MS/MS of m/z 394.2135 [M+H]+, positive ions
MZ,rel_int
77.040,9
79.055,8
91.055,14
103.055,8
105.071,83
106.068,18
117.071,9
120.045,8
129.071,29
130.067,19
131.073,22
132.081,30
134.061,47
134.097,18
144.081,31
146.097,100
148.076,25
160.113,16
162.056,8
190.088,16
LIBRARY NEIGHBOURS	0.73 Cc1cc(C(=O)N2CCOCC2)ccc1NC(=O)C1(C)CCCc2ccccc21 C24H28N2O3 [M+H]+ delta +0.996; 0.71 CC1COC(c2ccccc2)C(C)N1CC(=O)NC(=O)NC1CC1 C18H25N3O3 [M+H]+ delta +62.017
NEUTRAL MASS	393.2052
FORMULA	C23H27N3O3
GROUPS	amide, lactam, tertiary amine, benzene ring
SMILES	O=C1NCCCN(CCC(=O)N2CCOc3ccccc32)C1Cc1ccccc1
INSTRUMENT	Bruker timsTOF Pro 2
COLLISION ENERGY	60 eV
CCS	195.5
